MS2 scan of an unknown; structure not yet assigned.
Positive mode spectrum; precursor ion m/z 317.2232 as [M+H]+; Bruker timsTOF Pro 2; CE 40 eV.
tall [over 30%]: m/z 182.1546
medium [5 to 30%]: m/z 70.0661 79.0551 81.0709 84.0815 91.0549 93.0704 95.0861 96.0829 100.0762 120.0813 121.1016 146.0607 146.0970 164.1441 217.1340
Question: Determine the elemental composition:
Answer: C19H28N2O2
Question: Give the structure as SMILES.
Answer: Cc1ccc(NC(=O)CN(C)CC2CCC3(CCCC3)O2)cc1
Question: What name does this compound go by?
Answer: 2-[methyl({1-oxaspiro[4.4]nonan-2-yl}methyl)amino]-N-(4-methylphenyl)acetamide
